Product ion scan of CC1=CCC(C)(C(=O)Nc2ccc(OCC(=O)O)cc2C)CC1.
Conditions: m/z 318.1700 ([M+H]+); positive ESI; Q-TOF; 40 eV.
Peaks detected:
**MAJOR** 180.066, 109.102
**MODERATE** 122.060, 121.053, 93.058, 81.070, 67.055
**MINOR** 250.108, 134.060, 204.102, 208.061, 136.076
Ion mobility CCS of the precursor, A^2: 179.2
